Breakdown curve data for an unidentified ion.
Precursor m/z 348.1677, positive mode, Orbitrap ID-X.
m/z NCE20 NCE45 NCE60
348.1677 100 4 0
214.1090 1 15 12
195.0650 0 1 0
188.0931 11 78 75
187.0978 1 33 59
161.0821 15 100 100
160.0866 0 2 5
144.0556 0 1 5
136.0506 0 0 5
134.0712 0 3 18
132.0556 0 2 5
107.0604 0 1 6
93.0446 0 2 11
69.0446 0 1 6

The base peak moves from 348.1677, C17H18N9+, at the lowest energy to 161.0821, C8H9N4+, at the highest.
Question: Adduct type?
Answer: [M+H]+
Question: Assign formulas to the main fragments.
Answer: 214.1090 C11H12N5+; 188.0931 C9H10N5+; 187.0978 C10H11N4+; 161.0821 C8H9N4+; 134.0712 C7H8N3+
Question: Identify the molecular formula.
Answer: C17H17N9
Question: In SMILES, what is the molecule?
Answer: c1cnn(-c2cc(N3CCN(c4nccn5nccc45)CC3)ncn2)c1
